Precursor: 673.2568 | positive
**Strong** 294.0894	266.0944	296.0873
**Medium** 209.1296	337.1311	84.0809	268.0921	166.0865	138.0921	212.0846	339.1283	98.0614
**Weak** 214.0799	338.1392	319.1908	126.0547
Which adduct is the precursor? [2M+H]+. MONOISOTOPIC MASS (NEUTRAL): 336.1241. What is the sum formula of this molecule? C17H21ClN2O3. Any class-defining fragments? 84.0809 = tetrahydropyridinium (piperidine type). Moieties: amide; lactam; benzene ring; piperidine; aryl chloride. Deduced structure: CN1CC(C(=O)N2CCC(Oc3ccccc3Cl)CC2)CC1=O. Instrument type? Bruker timsTOF Pro 2. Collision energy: 60 eV. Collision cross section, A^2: 252.2.
